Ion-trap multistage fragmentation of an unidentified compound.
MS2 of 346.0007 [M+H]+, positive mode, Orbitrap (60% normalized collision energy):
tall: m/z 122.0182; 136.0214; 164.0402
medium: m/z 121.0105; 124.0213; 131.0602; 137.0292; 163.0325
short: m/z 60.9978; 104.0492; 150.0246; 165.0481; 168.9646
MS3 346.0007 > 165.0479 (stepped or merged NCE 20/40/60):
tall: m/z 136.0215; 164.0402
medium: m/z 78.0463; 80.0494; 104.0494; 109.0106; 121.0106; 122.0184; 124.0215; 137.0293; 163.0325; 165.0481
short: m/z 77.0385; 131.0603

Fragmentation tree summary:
C15H13BrN3S+ -(C7H4BrN)-> C8H9N2S+
Question: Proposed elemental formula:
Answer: C15H12BrN3S
Question: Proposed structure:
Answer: Cn1c(=NN=Cc2ccc(Br)cc2)sc2ccccc21
